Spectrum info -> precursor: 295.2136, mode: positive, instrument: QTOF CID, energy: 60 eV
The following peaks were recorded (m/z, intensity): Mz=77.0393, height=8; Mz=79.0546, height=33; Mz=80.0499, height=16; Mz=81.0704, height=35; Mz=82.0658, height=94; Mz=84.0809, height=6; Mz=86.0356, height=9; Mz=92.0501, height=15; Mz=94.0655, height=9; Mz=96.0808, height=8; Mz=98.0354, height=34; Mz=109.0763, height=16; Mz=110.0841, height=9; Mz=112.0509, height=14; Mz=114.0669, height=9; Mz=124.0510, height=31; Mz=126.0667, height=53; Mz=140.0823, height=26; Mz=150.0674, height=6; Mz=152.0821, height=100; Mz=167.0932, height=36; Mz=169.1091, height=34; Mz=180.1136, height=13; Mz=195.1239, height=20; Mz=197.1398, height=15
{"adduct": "[M+H]+", "neutral_mass": "294.2056", "formula": "C15H26N4O2", "smiles": "CCn1c(C2CCN(C(=O)CCC(C)C)CC2)n[nH]c1=O", "name": "4-ethyl-3-[1-(4-methylpentanoyl)piperidin-4-yl]-4,5-dihydro-1H-1,2,4-triazol-5-one"}
